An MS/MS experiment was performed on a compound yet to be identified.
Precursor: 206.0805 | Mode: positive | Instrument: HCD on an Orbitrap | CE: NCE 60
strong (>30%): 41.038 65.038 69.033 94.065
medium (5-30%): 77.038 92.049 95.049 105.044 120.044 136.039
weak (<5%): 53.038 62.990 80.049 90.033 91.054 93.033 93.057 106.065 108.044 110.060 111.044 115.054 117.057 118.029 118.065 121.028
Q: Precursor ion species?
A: [M+H]+
Q: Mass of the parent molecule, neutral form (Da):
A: 205.0739
Q: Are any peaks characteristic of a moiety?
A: 77.038 = phenyl
Q: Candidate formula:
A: C11H11NO3
Q: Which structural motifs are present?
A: carboxylic acid, amide, benzene ring
Q: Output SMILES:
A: O=C(O)c1cccc(NC(=O)C2CC2)c1
